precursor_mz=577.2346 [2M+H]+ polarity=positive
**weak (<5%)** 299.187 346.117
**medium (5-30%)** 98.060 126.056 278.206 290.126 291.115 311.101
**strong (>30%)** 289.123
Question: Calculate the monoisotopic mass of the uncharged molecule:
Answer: 288.1144
Question: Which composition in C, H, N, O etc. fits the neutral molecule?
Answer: C12H20N2O4S
Question: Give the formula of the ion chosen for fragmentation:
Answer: C24H41N4O8S2+
Question: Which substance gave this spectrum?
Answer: N-[(1,1-dioxo-1lambda6-thian-2-yl)methyl]-2-(2-oxopyrrolidin-1-yl)acetamide
Question: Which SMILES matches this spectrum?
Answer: O=C(CN1CCCC1=O)NCC1CCCCS1(=O)=O
Question: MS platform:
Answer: Bruker timsTOF Pro 2
Question: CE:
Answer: 20/40/60 eV combined
Question: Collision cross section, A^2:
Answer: 223.4
